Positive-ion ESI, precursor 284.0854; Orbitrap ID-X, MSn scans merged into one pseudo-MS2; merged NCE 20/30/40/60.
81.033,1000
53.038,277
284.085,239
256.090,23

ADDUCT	[M+H]+
FORMULA	C15H13N3OS
GROUPS	thioether, pyridine, furan, pyrimidine
SMILES	Cc1cc(SCc2ccco2)nc(-c2ccccn2)n1
